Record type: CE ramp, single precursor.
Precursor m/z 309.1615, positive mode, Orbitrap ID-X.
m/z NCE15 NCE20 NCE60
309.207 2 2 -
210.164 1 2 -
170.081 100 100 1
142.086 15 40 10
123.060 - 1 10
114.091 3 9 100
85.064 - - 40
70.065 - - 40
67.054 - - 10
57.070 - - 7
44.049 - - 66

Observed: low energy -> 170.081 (C8H12NO3+) base peak; high energy -> 114.091 (C6H12NO+) base peak.
- What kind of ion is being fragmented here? [M+H]+
- Major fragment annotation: 170.081 C8H12NO3+; 142.086 C7H12NO2+; 114.091 C6H12NO+; 85.064 C5H9O+; 70.065 C4H8N+; 67.054 C5H7+; 44.049 C2H6N+
- Elemental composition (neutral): C16H21FN2O3
- Write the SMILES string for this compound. Cc1ccc(CNC(=O)CN2CCCCC(O)C2=O)cc1F
- What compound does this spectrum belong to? N-[(3-fluoro-4-methylphenyl)methyl]-2-(3-hydroxy-2-oxoazepan-1-yl)acetamide
